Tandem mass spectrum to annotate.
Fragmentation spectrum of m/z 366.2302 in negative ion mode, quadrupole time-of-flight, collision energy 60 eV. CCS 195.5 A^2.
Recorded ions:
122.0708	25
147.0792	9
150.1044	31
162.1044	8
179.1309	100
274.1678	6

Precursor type [M-H]-; M(neutral) = 366.2302 + 1.0073 = 367.2375 Da.
Even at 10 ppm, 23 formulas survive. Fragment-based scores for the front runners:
C21H29N5O +0.7 ppm, 100%
C18H30FN5O2 -2.4 ppm, 100%
C19H34N3O2P -3.8 ppm, 100%
C20H34ClN3O -4.3 ppm, 100%
Result: C21H29N5O (+0.7 ppm, RDBE 10). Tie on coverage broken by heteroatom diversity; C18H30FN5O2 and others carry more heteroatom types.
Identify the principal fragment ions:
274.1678 C14H20N5O-, loss of toluene (C7H8)
179.1309 C9H15N4-, loss of C12H13NO
162.1044 C9H12N3-, loss of C12H16N2O
150.1044 C8H12N3-, loss of C13H16N2O
122.0708 C6H8N3-, loss of C15H20N2O
Fragment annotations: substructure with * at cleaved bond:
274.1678 *N1CCCC1C(=O)N1CCC(c2n[nH]c(CC)n2)CC1
179.1309 *N1CCC(c2n[nH]c(CC)n2)CC1
162.1044 *CCC(CC*)c1n[nH]c(CC)n1
Record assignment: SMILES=CCc1nc(C2CCN(C(=O)C3CCCN3Cc3ccccc3)CC2)n[nH]1; formula=C21H29N5O
